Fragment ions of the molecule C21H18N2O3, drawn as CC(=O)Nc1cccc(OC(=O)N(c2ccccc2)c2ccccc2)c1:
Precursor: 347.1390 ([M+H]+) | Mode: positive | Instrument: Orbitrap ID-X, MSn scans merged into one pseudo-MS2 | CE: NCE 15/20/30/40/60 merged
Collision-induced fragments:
#Peak m/z,height
51.0229,58
65.0384,122
77.0385,86
93.0334,83
95.0490,118
105.0446,27
111.0438,49
139.0541,56
166.0651,142
167.0729,779
168.0807,1000
196.0755,892
347.1384,158
